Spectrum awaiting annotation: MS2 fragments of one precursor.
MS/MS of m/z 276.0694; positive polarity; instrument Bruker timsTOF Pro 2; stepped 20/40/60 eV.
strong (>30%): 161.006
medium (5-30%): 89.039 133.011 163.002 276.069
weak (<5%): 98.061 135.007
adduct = [M+H]+
formula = C14H13NO3S
smiles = O=C(O)C1CCN(C(=O)c2cc3ccccc3s2)C1
name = 1-(1-benzothiophene-2-carbonyl)pyrrolidine-3-carboxylic acid
